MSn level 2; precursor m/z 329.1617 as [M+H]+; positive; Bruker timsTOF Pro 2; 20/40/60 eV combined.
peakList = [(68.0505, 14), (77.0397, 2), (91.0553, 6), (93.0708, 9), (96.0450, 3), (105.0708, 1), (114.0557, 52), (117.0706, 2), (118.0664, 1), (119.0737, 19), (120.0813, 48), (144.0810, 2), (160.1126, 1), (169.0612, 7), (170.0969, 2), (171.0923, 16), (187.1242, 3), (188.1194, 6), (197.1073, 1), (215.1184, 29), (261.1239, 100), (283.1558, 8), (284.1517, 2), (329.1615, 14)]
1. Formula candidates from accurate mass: C12H23F3N4OS (-0.1 ppm), C17H20N4O3 (+2.7 ppm), C17H28O2S2 (+4.1 ppm), C14H26F2O4S (+7.4 ppm), C14H21F5N2O (-9.1 ppm); 43 CHNOPSFCl formulas within 10 ppm
2. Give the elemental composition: C17H20N4O3
3. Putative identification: (2S,5R)-5-[({4-[(1H-pyrazol-1-yl)methyl]phenyl}methyl)carbamoyl]pyrrolidine-2-carboxylic acid
4. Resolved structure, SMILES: O=C(O)C1CCC(C(=O)NCc2ccc(Cn3cccn3)cc2)N1
